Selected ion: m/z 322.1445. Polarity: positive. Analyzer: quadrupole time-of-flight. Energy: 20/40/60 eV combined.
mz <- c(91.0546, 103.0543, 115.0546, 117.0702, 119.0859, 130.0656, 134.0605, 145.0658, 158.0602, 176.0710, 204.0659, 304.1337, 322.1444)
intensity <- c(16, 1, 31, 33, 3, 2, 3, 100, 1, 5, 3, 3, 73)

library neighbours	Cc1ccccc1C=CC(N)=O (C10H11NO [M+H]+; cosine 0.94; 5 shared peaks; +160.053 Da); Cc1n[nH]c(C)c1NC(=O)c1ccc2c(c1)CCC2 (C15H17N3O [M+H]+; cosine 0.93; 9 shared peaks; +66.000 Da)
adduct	[M+H]+
formula	C20H19NO3
fragments	145.0658 C10H9O+; 117.0702 C9H9+; 115.0546 C9H7+
smiles	O=C(Nc1ccc(C2CC2C(=O)O)cc1)c1ccc2c(c1)CCC2
